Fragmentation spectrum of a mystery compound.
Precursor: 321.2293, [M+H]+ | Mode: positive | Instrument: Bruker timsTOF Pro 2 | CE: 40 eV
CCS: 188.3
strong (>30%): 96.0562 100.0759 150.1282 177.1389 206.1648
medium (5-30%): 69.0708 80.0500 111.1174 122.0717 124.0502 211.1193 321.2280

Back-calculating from [M+H]+, 321.2293 - 1.0073 yields a neutral mass of 320.2220 Da.
Against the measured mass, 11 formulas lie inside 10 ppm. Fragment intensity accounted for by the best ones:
C17H28N4O2 +2.5 ppm, 100%
C15H33N2O3P -2.7 ppm, 67%
C16H33ClN2O2 -3.2 ppm, 53%
C10H25FN10O +7.3 ppm, 94%
Preferred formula C17H28N4O2 -- +2.5 ppm, RDBE 6, strongest fragment support.
Assigned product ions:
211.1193 C9H15N4O2+, loss of C8H14
206.1648 C12H20N3+, loss of C5H9NO2
177.1389 C11H17N2+, loss of C6H12N2O2
100.0759 C5H10NO+, loss of C12H19N3O; methylene-morpholinium
96.0562 C4H6N3+, loss of C13H23NO2
80.0500 C5H6N+, loss of C12H23N3O2
69.0708 C5H9+, loss of C12H20N4O2
Likely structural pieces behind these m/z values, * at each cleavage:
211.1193 *Nc1cnn(CC(=O)N2CCOCC2)c1
206.1648 *Cn1cc(NC2CCCC(C)C2C)cn1
96.0562 *Cn1cc(N*)cn1
Assigned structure CC1CCCC(Nc2cnn(CC(=O)N3CCOCC3)c2)C1C; molecular formula C17H28N4O2.
